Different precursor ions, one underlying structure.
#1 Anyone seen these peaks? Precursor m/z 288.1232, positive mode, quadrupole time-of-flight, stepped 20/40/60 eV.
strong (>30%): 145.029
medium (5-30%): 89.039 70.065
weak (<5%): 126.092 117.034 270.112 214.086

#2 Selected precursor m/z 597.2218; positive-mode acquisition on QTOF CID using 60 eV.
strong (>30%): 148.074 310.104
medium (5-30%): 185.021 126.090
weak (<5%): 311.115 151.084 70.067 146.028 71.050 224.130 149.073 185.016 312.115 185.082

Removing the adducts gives 287.1159 from 288.1232 as [M+H]+, 287.1163 from 597.2218 as [2M+Na]+.
Write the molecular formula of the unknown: C16H17NO4. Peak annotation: from the [2M+Na]+ precursor, 310.104 C16H17NNaO4+, 148.074 C7H11NNaO+, 126.090 C5H13NNaO+. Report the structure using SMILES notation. CC(CN(C(=O)c1coc2ccccc12)C1CC1)C(=O)O.
